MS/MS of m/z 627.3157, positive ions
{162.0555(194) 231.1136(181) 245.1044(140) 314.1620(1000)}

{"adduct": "[2M+H]+", "formula": "C16H19N5O2", "groups": "amide, benzene ring, pyrrolidine", "smiles": "CNC(=O)c1cccc(C(=O)N2CCCC2c2nncn2C)c1", "instrument": "Bruker timsTOF Pro 2", "collision_energy": "40 eV", "ccs": "230.6"}
